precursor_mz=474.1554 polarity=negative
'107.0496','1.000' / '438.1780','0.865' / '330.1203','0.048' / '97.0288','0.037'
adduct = [M+Cl]-
candidate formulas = C19H34FNO5S2 (-0.6 ppm), C22H25N5O5 (+1.0 ppm), C15H22F5N9O (-1.7 ppm), C23H26FN5OS (+4.1 ppm), C12H32ClF2N9S2 (-4.3 ppm); 77 CHNOPSFCl formulas within 5 ppm
formula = C22H25N5O5
fragments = 438.1780 C22H24N5O5-, 330.1203 C15H16N5O4-, 107.0496 C7H7O-
rdbe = 13
smiles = Cc1ccccc1OCC(O)Cn1c(NCc2ccco2)nc2c1c(=O)n(C)c(=O)n2C
instrument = Orbitrap ID-X
collision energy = NCE 20%
